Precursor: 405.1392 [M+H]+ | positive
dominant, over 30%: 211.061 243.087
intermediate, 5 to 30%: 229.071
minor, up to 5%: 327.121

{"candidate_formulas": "C17H24O11 (+0.2 ppm), C30H16N2 (+1.4 ppm), C16H25ClF4N2OS (+1.7 ppm), C11H25N4O10P (+2.7 ppm), C10H21F5N4O7 (-2.8 ppm); 80 CHNOPSFCl formulas within 5 ppm", "formula": "C17H24O11", "precursor_ion": "C17H25O11+", "fragments": "243.087 C11H15O6+, 229.071 C10H13O6+, 211.061 C10H11O5+", "neutral_losses": "C6H10O5 (an anhydrohexose) to 243.087", "class": "Lipids and lipid-like molecules > Prenol lipids > Terpene glycosides", "np_class": "Terpenoids; Monoterpenoids", "smiles": "COC(=O)C1=COC(OC2OC(CO)C(O)C(O)C2O)C2C(C)CC(=O)C12O", "name": "Hastatoside", "instrument": "Orbitrap ID-X", "collision_energy": "NCE 15%"}
